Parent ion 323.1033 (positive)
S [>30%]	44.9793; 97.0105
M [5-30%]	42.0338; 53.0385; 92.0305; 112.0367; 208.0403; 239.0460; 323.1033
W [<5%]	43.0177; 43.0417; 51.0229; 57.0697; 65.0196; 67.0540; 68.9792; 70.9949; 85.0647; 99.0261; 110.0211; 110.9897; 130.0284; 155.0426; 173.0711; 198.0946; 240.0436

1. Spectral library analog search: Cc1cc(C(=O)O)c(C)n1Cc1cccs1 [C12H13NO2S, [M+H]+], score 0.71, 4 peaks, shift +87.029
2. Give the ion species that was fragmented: [M+H]+
3. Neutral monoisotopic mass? 322.0963
4. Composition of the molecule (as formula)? C13H17F3N2O2S
5. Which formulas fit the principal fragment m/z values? 112.0367 C3H5F3N+; 97.0105 C5H5S+; 92.0305 C3H4F2N+; 53.0385 C4H5+; 42.0338 C2H4N+
6. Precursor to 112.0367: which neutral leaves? C10H13NO2S
7. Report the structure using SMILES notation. O=C(NC1CCOCC1)N(Cc1ccsc1)CC(F)(F)F
8. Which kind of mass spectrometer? Orbitrap ID-X, MSn scans merged into one pseudo-MS2
9. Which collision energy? NCE 20/30/40/60 merged
